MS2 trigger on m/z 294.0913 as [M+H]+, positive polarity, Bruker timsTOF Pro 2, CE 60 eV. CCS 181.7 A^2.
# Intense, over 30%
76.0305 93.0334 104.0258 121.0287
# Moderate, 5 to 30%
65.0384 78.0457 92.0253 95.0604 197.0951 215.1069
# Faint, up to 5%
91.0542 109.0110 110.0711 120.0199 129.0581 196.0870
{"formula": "C13H15N3O3S", "smiles": "Cc1n[nH]c(C)c1NC(=O)c1ccc(S(C)(=O)=O)cc1"}
